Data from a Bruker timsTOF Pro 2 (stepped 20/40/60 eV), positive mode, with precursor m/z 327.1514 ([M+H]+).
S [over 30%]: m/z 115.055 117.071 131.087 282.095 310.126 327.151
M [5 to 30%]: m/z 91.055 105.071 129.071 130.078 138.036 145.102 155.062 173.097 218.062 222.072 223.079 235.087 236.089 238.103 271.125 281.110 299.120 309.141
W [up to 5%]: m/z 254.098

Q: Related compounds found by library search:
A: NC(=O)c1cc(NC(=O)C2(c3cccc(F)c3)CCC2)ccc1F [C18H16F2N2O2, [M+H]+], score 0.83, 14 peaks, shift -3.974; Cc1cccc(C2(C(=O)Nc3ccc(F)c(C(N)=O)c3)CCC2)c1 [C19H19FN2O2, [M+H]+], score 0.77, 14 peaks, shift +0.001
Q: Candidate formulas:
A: C19H19FN2O2 (+3.3 ppm), C11H20F6N2O2 (+3.8 ppm), C14H28ClO4P (+8.4 ppm); 44 CHNOPSFCl formulas within 10 ppm
Q: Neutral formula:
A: C19H19FN2O2
Q: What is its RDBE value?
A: 11
Q: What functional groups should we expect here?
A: amide, benzene ring, aryl fluoride
Q: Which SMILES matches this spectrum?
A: Cc1ccccc1C1(C(=O)Nc2ccc(F)c(C(N)=O)c2)CCC1
Q: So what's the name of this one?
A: 2-fluoro-5-[1-(2-methylphenyl)cyclobutaneamido]benzamide
